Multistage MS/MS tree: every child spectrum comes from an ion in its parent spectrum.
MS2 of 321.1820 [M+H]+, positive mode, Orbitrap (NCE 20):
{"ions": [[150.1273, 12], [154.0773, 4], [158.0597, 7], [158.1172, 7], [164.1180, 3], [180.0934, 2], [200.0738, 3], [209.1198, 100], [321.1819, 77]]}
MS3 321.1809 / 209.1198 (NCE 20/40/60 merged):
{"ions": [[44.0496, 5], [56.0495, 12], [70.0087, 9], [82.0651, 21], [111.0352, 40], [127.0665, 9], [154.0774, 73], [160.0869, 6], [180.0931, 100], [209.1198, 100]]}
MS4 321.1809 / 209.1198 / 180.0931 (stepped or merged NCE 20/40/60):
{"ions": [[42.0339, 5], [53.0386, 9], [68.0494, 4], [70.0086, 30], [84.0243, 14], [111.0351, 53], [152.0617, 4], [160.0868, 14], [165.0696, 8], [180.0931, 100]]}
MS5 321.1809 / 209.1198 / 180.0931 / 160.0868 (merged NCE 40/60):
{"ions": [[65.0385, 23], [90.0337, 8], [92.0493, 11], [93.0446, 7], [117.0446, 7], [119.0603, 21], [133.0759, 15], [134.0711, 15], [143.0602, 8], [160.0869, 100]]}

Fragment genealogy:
C15H22FN6O+, minus C5H8N2O gives C10H14FN4+, minus CH3N gives C9H11FN3+, minus FH gives C9H10N3+
{"formula": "C15H21FN6O", "smiles": "Cc1ncnc(N2CCN(Cc3nc(C(C)C)no3)CC2)c1F"}
